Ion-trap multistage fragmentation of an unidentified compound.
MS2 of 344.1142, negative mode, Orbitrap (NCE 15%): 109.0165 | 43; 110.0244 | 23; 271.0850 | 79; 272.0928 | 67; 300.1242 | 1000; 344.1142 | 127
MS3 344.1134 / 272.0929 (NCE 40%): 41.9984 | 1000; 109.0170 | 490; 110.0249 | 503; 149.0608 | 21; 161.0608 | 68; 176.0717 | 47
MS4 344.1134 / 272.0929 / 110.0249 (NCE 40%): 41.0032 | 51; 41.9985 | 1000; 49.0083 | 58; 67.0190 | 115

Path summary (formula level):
C18H18NO6-, minus C3H4O2 gives C15H14NO4-, minus C10H10O2 gives C5H4NO2-
1. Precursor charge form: [M-H]-
2. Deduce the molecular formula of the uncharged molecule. C18H19NO6
3. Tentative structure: CCOc1cc2c(cc1CNC(=O)c1ccc(C(=O)O)o1)OC(C)C2
